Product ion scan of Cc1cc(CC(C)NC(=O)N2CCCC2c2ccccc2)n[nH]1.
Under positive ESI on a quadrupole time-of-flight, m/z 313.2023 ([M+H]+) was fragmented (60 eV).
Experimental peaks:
Mz: [91.055, 131.086, 95.061, 116.063, 123.093, 129.070, 115.055, 103.055, 128.063, 83.061, 77.039, 105.034, 146.097]
intensity: [100, 51, 26, 24, 23, 17, 12, 5, 4, 3, 3, 3, 3]
CCS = 175.0
